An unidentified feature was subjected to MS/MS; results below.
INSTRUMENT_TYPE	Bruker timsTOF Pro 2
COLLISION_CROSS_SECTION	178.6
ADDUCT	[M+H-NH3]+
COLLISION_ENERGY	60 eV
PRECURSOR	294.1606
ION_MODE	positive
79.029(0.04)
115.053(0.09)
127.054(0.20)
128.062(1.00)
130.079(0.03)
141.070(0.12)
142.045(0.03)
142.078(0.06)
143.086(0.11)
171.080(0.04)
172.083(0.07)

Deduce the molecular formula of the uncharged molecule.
C18H22N4O
2D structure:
NCC1CCCc2ccc(C(=O)NCc3cc(N)ccn3)cc21
